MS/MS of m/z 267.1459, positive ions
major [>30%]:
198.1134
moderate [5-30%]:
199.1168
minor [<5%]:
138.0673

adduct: [M+H]+
candidate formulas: C12H18N4O3 (+2.8 ppm), C10H20F2N4S (+3.6 ppm), C7H19ClN8O (+6.0 ppm); 12 CHNOPSFCl formulas within 10 ppm
formula: C12H18N4O3
precursor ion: C12H19N4O3+
smiles: O=C(O)C1CCCCN1C(=O)CCCn1cncn1
name: 1-[4-(1H-1,2,4-triazol-1-yl)butanoyl]piperidine-2-carboxylic acid
instrument: Bruker timsTOF Pro 2
collision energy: 20 eV
ccs: 156.6
